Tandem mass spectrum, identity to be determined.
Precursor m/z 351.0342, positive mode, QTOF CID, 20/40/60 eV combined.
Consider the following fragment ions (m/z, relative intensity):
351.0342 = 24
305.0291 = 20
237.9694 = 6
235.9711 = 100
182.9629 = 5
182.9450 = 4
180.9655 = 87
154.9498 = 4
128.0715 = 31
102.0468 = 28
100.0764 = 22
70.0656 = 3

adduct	[M+H]+
neutral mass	350.0266
neutral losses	CH2O2 (formic acid (or H2O + CO)) to 305.0291
diagnostic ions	70.0656 = pyrrolinium (proline/pyrrolidine immonium)
formula	C15H15BrN2O3
rdbe	9
groups	carboxylic acid; tertiary amine; benzene ring; pyrrolidine; aryl bromide
name	(2R)-1-{[5-(3-bromophenyl)-1,3-oxazol-2-yl]methyl}pyrrolidine-2-carboxylic acid
smiles	O=C(O)C1CCCN1Cc1ncc(-c2cccc(Br)c2)o1
